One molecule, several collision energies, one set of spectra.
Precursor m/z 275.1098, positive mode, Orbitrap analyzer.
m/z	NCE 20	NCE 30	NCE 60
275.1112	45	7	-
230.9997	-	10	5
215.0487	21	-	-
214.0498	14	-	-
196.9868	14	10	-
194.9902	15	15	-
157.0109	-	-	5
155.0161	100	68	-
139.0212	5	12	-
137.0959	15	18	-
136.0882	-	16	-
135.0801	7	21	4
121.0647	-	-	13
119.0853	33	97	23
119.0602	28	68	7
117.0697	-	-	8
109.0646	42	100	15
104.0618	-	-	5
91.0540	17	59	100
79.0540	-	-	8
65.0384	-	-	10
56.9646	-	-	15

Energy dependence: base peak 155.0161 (C7H7O2S+) at low CE -> 91.0540 (C7H7+) at high CE.
{"adduct": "[M+H]+", "formula": "C16H18O2S", "smiles": "O=S(=O)(c1ccc(C)cc1)c1c(C)cc(C)cc1C"}
